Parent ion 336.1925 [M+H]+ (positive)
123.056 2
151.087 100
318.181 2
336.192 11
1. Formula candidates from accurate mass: C10H25N9O2S (+0.1 ppm), C17H31ClFNS (+0.7 ppm), C17H25N3O4 (+2.1 ppm), C12H25F4N3O3 (+6.0 ppm), C12H23F2N7O2 (-8.7 ppm); 27 CHNOPSFCl formulas within 10 ppm
2. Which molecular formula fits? C17H25N3O4
3. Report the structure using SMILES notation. CCn1nc(C)c(C(=O)NCC2CCC3(CC(C(=O)O)C3)O2)c1C
4. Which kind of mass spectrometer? Bruker timsTOF Pro 2
5. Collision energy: 20 eV
6. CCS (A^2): 182.0
